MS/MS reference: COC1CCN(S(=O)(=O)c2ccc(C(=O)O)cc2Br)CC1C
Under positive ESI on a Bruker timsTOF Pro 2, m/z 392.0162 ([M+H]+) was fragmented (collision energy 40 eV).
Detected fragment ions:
114.0924 <100> [C6H12NO+] 198.9398 <19> [C7H4BrO2+] 262.8999 <9> [C7H4BrO4S+] 82.0660 <9> [C5H8N+] 97.0877 <6> [C6H11N+] 81.0701 <5> [C6H9+] 96.0786 <4> 99.1066 <4>
CCS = 174.6
